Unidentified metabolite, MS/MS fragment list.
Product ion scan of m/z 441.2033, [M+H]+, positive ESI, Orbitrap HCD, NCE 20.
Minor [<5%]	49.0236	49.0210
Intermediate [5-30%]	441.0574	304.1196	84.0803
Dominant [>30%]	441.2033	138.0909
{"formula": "C25H24N6O2", "groups": "amide, benzene ring, piperidine, pyrazole, pyrimidine", "name": "Ibrutinib", "smiles": "C=CC(=O)N1CCCC(n2nc(-c3ccc(Oc4ccccc4)cc3)c3c(N)ncnc32)C1"}
